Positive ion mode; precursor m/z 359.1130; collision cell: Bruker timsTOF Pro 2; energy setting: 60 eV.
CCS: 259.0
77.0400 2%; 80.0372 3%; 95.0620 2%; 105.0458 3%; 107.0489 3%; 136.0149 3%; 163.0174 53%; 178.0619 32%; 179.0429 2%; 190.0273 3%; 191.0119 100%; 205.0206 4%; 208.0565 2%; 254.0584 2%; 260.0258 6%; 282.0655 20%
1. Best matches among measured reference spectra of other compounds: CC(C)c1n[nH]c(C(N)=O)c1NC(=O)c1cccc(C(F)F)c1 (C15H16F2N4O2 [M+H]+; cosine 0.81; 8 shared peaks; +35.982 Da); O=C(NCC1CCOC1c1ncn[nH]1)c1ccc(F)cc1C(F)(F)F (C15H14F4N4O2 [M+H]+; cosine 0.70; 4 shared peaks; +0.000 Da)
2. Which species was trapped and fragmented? [M+H]+
3. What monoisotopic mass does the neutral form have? 358.1053
4. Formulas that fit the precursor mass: C15H14F4N4O2 (+1.2 ppm), C19H22Cl2F2 (-2.6 ppm), C15H17F3N4OS (-5.0 ppm), C14H20Cl2N6O (-5.1 ppm), C10H20F5N2O4P (-6.6 ppm); 109 CHNOPSFCl formulas within 10 ppm
5. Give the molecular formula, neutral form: C15H14F4N4O2
6. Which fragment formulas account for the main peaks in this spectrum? 282.0655 C13H8F4N3+; 191.0119 C8H3F4O+; 178.0619 C8H8N3O2+
7. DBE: 9
8. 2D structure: CC(C)c1n[nH]c(C(N)=O)c1NC(=O)c1cccc(C(F)(F)F)c1F
